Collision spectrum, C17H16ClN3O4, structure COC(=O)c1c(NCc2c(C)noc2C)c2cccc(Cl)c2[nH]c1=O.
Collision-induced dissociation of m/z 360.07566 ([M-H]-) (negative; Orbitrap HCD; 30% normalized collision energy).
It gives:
328.04830 100 C16H11ClN3O3-
300.05333 43 C15H11ClN3O2-
287.02178 76
286.03782 10 C14H9ClN3O2-
259.02686 51
251.02187 13 C11H8ClN2O3-
245.01127 18 C12H6ClN2O2-
218.99567 81 C10H4ClN2O2-
